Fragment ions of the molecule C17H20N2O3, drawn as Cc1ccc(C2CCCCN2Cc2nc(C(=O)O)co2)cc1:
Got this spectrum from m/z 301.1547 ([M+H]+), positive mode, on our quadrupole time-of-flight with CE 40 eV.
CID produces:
major (above 30% of base peak): 96.0086 [C4H2NO2+], 105.0704 [C8H9+]
moderate (5-30%): 114.0190 [C4H4NO3+], 131.0860 [C10H11+], 143.0855 [C11H11+], 145.1017 [C11H13+], 188.1438 [C13H18N+]
minor (below 5%): 79.0551 [C6H7+], 82.0656 [C5H8N+], 103.0552 [C8H7+], 129.0703 [C10H9+], 159.1171 [C12H15+]
Collision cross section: 171.5
